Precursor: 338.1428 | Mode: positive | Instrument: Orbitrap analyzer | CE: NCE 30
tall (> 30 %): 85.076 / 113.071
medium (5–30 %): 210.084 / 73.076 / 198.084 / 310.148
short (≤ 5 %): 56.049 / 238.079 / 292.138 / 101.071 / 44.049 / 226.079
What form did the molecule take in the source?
[M+H]+
What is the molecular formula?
C15H17F2N5O2
Give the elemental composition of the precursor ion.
C15H18F2N5O2+
What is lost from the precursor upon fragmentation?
CO (carbon monoxide) to 310.148
Deduced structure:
O=C1CN(CC(=O)Nc2nn(CC(F)F)c3ccccc23)CCN1
